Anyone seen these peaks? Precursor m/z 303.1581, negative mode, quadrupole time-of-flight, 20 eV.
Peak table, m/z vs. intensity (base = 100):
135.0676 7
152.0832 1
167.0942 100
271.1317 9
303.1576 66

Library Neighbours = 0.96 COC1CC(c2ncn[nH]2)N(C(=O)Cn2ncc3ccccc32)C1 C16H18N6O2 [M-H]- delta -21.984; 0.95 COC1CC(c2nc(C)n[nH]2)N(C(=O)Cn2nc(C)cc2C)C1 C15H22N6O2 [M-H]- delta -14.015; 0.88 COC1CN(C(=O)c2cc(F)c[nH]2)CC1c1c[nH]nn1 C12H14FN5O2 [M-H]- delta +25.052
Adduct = [M-H]-
Formula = C14H20N6O2
Neutral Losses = CH4O (methanol) to 271.1317
Rdbe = 8
Smiles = COC1CC(c2ncn[nH]2)N(C(=O)Cn2nc(C)cc2C)C1
Name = 2-(3,5-dimethyl-1H-pyrazol-1-yl)-1-[(2S,4R)-4-methoxy-2-(1H-1,2,4-triazol-5-yl)pyrrolidin-1-yl]ethan-1-one
